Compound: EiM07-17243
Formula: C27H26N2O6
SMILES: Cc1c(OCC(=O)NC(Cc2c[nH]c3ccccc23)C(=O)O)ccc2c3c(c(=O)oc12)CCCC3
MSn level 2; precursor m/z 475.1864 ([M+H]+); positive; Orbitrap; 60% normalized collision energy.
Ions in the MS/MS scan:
MZ | height
118.0651 | 16.0
130.0651 | 100.0
132.0808 | 8.2
142.0652 | 8.5
143.0730 | 15.0
144.0808 | 57.1
146.0600 | 30.6
149.0596 | 16.3
154.0651 | 9.0
156.0807 | 13.3
158.0838 | 42.8
159.0917 | 9.1
170.0601 | 39.9
171.0918 | 22.3
183.0916 | 7.7
188.0706 | 13.8
199.0866 | 7.3
215.1067 | 26.6
231.1016 | 23.3
243.1015 | 9.4
